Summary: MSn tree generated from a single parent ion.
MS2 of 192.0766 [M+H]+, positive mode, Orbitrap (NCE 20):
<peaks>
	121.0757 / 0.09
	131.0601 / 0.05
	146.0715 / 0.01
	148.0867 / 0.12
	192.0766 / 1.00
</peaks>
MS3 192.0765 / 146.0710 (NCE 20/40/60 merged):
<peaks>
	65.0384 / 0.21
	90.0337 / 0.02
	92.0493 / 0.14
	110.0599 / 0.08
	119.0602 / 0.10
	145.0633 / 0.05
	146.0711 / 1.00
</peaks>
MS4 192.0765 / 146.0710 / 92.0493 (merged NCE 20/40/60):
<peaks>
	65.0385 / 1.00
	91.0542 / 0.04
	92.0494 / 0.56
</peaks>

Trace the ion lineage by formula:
C9H10N3O2+, minus CH2O2 gives C8H8N3+, minus C2H2N2 gives C6H6N+
Q: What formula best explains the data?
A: C9H9N3O2
Q: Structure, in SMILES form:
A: n1cc(C)cc2cn(CC(=O)O)nc12
